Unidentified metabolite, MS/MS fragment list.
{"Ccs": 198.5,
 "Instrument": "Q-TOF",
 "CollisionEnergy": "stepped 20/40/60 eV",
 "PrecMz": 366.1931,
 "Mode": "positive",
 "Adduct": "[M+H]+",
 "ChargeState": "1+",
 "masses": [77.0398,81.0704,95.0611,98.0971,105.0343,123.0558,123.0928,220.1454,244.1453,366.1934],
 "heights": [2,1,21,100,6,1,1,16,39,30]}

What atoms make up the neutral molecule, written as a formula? C20H23N5O2. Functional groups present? amide, benzene ring, pyrazole. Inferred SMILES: O=C(Cc1cnn(C)c1)N1CCCCCC1c1noc(-c2ccccc2)n1.
